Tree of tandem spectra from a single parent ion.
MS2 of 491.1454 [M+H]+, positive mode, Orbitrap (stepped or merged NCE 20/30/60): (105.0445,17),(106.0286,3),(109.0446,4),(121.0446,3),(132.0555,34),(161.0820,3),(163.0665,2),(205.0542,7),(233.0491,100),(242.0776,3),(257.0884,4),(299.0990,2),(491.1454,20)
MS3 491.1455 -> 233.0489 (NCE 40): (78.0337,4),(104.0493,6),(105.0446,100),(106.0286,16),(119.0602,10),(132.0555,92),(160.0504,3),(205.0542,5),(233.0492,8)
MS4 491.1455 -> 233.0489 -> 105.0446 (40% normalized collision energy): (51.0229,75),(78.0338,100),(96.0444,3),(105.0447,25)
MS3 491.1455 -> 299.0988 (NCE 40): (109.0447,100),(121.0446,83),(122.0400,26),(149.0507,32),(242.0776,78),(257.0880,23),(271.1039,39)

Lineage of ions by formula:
C25H21F2N6OS+ -(C15H12F2N2)-> C10H9N4OS+
C25H21F2N6OS+ -(C8H8N4S)-> C17H13F2N2O+
Q: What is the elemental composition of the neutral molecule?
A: C25H20F2N6OS
Q: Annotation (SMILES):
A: Cn1c(SCC(=O)N2N=C(c3ccc(F)cc3)CC2c2ccc(F)cc2)nnc1-c1ccncc1
